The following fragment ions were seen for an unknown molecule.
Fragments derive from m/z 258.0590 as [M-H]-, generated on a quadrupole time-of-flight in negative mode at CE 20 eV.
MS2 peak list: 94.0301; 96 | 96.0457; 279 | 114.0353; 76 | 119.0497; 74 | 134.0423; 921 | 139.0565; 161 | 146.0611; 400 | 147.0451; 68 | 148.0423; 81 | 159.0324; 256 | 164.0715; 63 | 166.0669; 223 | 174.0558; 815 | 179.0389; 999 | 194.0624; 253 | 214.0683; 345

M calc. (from [M-H]-): 258.0590 + 1.0073 = 259.0663 Da
Candidates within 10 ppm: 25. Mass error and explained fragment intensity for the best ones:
C14H13NO2S -1.6 ppm, 100%
C11H11F2NO4 +2.6 ppm, 100%
C11H14FNO3S -6.0 ppm, 100%
Candidates C11H11F2NO4 and C14H13NO2S share identical fragment coverage; final call C11H11F2NO4 (+2.6 ppm, RDBE 6).
Main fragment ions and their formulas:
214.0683 C10H10F2NO2-, loss of carbon dioxide (CO2)
194.0624 C10H9FNO2-, loss of CHFO2
179.0389 C9H6FNO2-, loss of C2H4FO2
174.0558 C10H8NO2-, loss of CH2F2O2
166.0669 C9H9FNO-, loss of C2HFO3
159.0324 C9H5NO2-, loss of C2H5F2O2
146.0611 C9H8NO-, loss of C2H2F2O3
134.0423 C5H6F2NO-, loss of C6H4O3
96.0457 C5H6NO-, loss of C6H4F2O3
Confirmed: C(=O)(O)c1ccc(CNC(=O)C2(C)CC2(F)F)o1 (C11H11F2NO4).
Record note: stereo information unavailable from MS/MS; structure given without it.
